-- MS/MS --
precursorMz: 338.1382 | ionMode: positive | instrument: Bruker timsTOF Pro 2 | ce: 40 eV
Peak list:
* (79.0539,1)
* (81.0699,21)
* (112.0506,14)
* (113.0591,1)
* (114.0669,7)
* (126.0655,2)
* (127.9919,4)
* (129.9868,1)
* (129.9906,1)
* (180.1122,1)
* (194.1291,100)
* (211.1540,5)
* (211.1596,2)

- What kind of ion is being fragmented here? [M+H]+
- exact_mass_neutral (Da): 337.1306
- Single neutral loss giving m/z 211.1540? C5H2ClNO
- Composition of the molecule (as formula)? C15H20ClN5O2
- Structure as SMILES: Cn1c(CC2CCCCC2NC(=O)c2cc(Cl)c[nH]2)n[nH]c1=O
